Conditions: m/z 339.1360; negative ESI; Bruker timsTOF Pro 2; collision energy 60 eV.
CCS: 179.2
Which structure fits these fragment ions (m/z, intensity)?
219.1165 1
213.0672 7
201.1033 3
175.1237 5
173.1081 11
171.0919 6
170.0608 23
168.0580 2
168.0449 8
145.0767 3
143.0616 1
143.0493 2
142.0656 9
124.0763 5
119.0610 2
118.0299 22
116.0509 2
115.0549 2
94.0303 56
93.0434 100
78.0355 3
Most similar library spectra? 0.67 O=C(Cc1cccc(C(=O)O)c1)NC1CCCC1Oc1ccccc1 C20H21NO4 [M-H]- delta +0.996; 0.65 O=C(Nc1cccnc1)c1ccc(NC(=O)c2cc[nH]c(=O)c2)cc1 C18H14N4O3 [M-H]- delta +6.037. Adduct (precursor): [M-H]-. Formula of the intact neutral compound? C19H20N2O4. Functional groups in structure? carboxylic acid; amide; benzene ring; pyridine. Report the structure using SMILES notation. O=C(NC1CCC(C(=O)O)CC1)c1ccccc1Oc1cccnc1.
